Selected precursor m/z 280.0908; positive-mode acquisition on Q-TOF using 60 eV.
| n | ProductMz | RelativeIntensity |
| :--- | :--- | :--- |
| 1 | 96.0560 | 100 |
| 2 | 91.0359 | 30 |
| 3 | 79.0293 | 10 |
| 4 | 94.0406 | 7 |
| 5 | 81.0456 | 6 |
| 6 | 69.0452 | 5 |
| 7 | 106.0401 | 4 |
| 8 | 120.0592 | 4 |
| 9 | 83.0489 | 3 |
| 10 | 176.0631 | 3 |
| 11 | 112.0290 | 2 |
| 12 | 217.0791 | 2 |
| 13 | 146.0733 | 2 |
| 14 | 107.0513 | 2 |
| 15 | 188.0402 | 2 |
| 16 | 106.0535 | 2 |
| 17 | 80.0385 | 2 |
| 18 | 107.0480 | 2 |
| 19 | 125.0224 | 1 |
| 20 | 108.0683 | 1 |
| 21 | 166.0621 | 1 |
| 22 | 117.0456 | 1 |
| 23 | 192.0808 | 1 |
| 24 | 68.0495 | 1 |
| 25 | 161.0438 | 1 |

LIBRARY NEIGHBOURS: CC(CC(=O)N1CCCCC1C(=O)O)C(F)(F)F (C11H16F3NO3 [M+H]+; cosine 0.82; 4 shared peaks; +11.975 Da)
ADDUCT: [M+H]+
CANDIDATE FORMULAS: C10H12F3N3O3 (+1.6 ppm), C8H14F5N3S (+2.4 ppm), C14H15FNO2P (+3.9 ppm), C8H17F3NO4P (-4.3 ppm); 29 CHNOPSFCl formulas within 10 ppm
FORMULA: C10H12F3N3O3
RDBE: 5
SMILES: C(C(=O)Nc1ccn(CC(=O)O)n1)C(C)C(F)(F)F
